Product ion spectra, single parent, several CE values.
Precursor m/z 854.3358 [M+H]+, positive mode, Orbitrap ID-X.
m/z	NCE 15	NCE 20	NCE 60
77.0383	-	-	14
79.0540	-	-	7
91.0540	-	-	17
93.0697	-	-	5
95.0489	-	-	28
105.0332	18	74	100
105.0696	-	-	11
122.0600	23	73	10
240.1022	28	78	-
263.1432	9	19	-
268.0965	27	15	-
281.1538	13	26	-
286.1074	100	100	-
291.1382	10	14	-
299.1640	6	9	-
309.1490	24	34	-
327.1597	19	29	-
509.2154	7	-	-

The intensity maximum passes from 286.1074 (C16H16NO4+) at low energy to 105.0332 (C7H5O+) at high energy.
Question: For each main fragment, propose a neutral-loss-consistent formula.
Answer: 286.1074 C16H16NO4+, 268.0965 C16H14NO3+, 240.1022 C15H14NO2+, 122.0600 C7H8NO+, 105.0332 C7H5O+, 95.0489 C6H7O+, 91.0540 C7H7+, 77.0383 C6H5+
Question: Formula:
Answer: C47H51NO14
Question: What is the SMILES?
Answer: C12=C(C)C(OC(=O)C(O)C(NC(=O)c3ccccc3)c3ccccc3)CC(O)(C(OC(=O)c3ccccc3)C3C4(OC(C)=O)COC4CC(O)C3(C)C(=O)C1OC(C)=O)C2(C)C
Question: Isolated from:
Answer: Taxus cuspidata, Taxus baccata and 8 more
